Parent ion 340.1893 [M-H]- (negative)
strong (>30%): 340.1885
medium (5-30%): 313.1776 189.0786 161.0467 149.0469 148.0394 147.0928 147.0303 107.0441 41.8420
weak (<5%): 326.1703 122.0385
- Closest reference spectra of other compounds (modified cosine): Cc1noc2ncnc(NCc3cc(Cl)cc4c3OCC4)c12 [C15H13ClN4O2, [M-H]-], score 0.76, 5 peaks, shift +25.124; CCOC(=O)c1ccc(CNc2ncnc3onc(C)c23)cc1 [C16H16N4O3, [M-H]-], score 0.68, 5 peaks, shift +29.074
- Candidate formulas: C14H32NO6P (-0.4 ppm), C17H23N7O (+0.5 ppm), C15H33FNO2PS (+3.6 ppm), C13H31N3O5S (-5.5 ppm), C14H33ClN3O2P (-9.7 ppm); 30 CHNOPSFCl formulas within 10 ppm
- Suggest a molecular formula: C17H23N7O
- What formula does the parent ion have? C17H22N7O-
- Assign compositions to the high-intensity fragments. 326.1703 C16H20N7O-, 313.1776 C16H21N6O-, 189.0786 C9H9N4O-, 161.0467 C7H5N4O-, 149.0469 C6H5N4O-, 147.0928 C9H11N2-, 147.0303 C6H3N4O-
- Which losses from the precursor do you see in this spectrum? CHN (hydrogen cyanide) to 313.1776
- Structural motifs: tertiary amine, piperidine, imidazole, pyrimidine
- Connectivity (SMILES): Cc1noc2ncnc(NCC3CCCN(C)C3c3cncn3C)c12
- Which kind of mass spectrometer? Bruker timsTOF Pro 2
- CE: 20/40/60 eV combined
- Collision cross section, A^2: 203.1
